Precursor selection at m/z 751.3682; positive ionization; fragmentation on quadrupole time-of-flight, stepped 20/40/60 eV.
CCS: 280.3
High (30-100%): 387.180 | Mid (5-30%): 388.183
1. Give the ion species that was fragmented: [2M+Na]+
2. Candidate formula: C21H24N4O2
3. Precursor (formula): C42H48N8NaO4+
4. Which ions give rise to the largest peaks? 387.180 C21H24N4NaO2+
